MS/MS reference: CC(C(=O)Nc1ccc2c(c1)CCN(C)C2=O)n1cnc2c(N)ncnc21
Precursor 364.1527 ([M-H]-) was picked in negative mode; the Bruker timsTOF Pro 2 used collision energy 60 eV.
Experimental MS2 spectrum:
92.025(122)  107.036(336)  134.047(1000) [C5H4N5-]
